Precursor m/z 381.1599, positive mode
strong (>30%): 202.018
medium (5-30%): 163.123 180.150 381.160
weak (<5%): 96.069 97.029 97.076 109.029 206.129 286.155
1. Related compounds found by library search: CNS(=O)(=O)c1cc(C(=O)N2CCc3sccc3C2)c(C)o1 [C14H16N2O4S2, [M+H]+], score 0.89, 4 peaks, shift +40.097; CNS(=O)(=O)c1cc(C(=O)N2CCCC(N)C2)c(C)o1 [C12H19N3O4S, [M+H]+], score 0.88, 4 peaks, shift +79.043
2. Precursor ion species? [M+H]+
3. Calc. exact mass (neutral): 380.1518
4. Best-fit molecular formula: C17H24N4O4S
5. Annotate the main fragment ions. 202.018 C7H8NO4S+; 180.150 C10H18N3+; 163.123 C10H15N2+
6. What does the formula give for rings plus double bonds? 8
7. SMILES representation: c1(C(=O)N2CCC(Cc3nccn3C)CC2)cc(S(=O)(=O)NC)oc1C
8. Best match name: N,5-dimethyl-4-{4-[(1-methyl-1H-imidazol-2-yl)methyl]piperidine-1-carbonyl}furan-2-sulfonamide
9. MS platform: Bruker timsTOF Pro 2
10. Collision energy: 40 eV
11. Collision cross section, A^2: 194.9
